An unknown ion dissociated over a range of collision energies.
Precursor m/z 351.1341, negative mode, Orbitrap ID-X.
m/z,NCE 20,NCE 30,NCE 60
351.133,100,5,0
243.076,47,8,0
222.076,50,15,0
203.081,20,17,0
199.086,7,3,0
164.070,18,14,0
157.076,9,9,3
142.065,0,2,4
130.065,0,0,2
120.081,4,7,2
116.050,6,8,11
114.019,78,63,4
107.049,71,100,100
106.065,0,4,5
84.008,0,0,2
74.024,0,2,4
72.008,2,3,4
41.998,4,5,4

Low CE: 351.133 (C20H19N2O4-) most intense. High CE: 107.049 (C7H7O-) most intense.
What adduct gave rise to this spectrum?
[M-H]-
Anyone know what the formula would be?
C20H20N2O4
Class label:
Organic acids and derivatives > Carboxylic acids and derivatives > Amino acids, peptides, and analogues
Proposed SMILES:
Cc1ccccc1OCC(=O)NC(Cc1c[nH]c2ccccc12)C(=O)O
